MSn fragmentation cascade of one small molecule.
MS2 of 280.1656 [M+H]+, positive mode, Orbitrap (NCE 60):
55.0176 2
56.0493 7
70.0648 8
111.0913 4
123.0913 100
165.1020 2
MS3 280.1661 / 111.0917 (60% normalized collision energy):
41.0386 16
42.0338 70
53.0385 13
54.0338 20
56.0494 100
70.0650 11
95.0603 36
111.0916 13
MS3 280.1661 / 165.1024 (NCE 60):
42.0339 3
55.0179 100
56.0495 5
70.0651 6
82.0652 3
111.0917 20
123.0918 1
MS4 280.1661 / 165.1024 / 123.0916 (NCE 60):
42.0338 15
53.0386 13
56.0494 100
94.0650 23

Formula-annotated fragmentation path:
C14H22N3O3+, minus C8H11NO3 gives C6H11N2+
C14H22N3O3+, minus C5H9NO2 gives C9H13N2O+, minus C2H2O gives C7H11N2+
1. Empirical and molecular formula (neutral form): C14H21N3O3
2. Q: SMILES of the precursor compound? Cc1nn(C)c(C)c1CCC(=O)N1CCCC1C(=O)O
